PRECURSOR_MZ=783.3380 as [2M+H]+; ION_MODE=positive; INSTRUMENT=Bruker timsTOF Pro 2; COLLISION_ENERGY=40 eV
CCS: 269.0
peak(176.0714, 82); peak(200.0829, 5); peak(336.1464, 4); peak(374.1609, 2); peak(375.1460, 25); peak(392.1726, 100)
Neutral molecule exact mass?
391.1644
Give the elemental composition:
C21H21N5O3
Fragmentation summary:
392.1726 C21H22N5O3+, 375.1460 C21H19N4O3+, 336.1464 C18H18N5O2+, 200.0829 C11H10N3O+, 176.0714 C10H10NO2+
Structure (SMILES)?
CCC(=O)Nc1cccc(C(=O)Nc2cc(C(N)=O)ccc2-n2cc(C)cn2)c1
